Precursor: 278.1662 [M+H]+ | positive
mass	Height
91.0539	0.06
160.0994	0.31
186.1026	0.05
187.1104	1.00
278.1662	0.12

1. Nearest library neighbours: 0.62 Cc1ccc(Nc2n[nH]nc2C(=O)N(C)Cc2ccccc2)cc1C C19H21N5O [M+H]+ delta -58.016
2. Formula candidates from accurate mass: C15H20FN3O (-0.4 ppm), C17H24ClN (-2.9 ppm), C18H19N3 (+3.7 ppm), C12H21F2N3O2 (-4.5 ppm); 5 CHNOPSFCl formulas within 5 ppm
3. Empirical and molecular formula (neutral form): C18H19N3
4. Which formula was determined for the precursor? C18H20N3+
5. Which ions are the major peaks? 187.1104 C11H13N3+, 186.1026 C11H12N3+, 91.0539 C7H7+
6. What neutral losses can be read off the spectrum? C7H8 (toluene) to 186.1026
7. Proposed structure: Cc1nc(-c2cccc(NCc3ccccc3)c2)[nH]c1C
8. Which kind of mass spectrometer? Orbitrap ID-X
9. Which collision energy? NCE 45%
